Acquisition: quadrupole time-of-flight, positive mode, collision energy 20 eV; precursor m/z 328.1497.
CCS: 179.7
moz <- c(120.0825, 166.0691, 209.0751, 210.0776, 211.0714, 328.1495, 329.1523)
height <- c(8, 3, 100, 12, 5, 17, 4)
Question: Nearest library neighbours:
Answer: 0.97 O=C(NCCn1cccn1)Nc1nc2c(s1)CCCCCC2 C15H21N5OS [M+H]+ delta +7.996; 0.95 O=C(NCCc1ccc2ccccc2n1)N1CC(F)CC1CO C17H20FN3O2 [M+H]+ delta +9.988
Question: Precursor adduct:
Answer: [M+H]+
Question: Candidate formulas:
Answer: C15H19F6N (+0.8 ppm), C13H16F3N7 (+1.5 ppm), C15H22FN3O2S (+2.3 ppm), C17H20F3NO2 (-6.7 ppm), C13H30NO2PS2 (-9.6 ppm); 40 CHNOPSFCl formulas within 10 ppm
Question: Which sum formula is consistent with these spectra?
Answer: C15H22FN3O2S
Question: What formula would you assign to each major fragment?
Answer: 120.0825 C5H11FNO+
Question: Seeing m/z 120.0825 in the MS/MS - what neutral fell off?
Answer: C10H12N2OS
Question: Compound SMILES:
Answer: O=C(NCCc1nc2c(s1)CCCC2)N1CCC(F)(CO)C1
